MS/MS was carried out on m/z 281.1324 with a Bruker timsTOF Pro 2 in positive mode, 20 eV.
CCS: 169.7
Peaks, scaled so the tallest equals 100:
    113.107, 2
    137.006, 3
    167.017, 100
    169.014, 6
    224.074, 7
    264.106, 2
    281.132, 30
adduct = [M+H]+
formula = C14H20N2O2S
smiles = CC1CN(C(=O)c2cc3c(s2)CCOC3)CC(C)N1
name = 3,5-dimethyl-1-{4H,6H,7H-thieno[3,2-c]pyran-2-carbonyl}piperazine
